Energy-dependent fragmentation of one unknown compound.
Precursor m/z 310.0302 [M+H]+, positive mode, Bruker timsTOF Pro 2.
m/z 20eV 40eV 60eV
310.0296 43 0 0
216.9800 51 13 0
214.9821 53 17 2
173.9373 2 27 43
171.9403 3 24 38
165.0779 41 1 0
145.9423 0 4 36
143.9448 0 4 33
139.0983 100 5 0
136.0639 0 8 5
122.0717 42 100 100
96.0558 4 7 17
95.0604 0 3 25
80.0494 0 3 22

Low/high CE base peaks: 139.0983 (C6H11N4+) / 122.0717 (C6H8N3+).
Which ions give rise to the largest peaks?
214.9821 C7H8BrN2O+; 171.9403 C5H3BrNO+; 165.0779 C7H9N4O+; 143.9448 C4H3BrN+; 139.0983 C6H11N4+; 122.0717 C6H8N3+; 96.0558 C4H6N3+; 95.0604 C5H7N2+
Formula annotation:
C11H12BrN5O
Write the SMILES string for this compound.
O=C(NCCNc1ncccn1)c1cc(Br)c[nH]1
